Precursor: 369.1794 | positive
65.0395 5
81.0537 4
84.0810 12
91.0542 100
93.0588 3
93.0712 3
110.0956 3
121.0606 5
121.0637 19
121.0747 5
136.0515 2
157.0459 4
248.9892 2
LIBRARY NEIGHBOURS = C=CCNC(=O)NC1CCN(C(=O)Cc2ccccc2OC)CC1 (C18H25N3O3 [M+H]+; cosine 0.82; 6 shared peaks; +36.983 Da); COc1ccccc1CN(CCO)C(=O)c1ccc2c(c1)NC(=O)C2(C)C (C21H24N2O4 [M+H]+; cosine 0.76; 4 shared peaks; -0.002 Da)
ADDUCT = [M+Na]+
NEUTRAL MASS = 346.1893
CANDIDATE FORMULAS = C14H29F3N2O2S (0.0 ppm), C19H26N2O4 (+2.7 ppm), C12H23FN8O3 (+7.1 ppm); 39 CHNOPSFCl formulas within 10 ppm
FORMULA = C19H26N2O4
PRECURSOR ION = C19H26N2NaO4+
RDBE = 8
SMILES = COc1ccccc1COCC(O)CN1CCCC1c1cc(C)no1
INSTRUMENT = Bruker timsTOF Pro 2
COLLISION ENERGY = 60 eV
CCS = 181.1
